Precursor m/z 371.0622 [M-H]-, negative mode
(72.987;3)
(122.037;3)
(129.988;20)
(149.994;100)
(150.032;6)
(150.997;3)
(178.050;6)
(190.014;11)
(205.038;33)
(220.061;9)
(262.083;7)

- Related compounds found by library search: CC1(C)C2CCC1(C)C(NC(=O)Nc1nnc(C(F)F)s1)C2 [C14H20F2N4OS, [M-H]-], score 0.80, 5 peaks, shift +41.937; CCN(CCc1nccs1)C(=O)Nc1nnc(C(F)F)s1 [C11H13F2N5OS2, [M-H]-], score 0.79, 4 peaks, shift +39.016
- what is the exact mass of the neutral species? 372.0704
- Candidate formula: C14H14F2N4O4S
- Substructure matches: amide, methoxy, benzene ring
- Propose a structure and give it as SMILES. COc1ccc(C(=O)NCC(=O)Nc2nnc(C(F)F)s2)cc1OC
- Instrument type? Bruker timsTOF Pro 2
- Which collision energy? 40 eV
- Collision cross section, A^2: 184.0
